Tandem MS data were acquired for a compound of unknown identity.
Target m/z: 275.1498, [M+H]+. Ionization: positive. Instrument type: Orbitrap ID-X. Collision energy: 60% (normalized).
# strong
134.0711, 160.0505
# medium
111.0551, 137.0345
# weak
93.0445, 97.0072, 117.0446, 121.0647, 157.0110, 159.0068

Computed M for [M+H]+: 275.1498 - 1.0073 = 274.1425
Candidates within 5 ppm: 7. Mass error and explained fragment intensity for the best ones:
C9H19ClN8 +1.5 ppm, 45%
C14H18N4O2 -1.6 ppm, 99%
C6H20ClFN8O -2.7 ppm, 49%
Highest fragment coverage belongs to C14H18N4O2, which deviates by -1.6 ppm and has RDBE 8.
Product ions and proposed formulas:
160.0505 C8H6N3O+, loss of C6H13NO
134.0711 C7H8N3+, loss of C7H11NO2
117.0446 C7H5N2+, loss of C7H14N2O2
111.0551 C5H7N2O+, loss of C9H12N2O
In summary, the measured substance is CC1(NC(=O)Nc2ccn3ccnc3c2)CCCOC1, of composition C14H18N4O2.
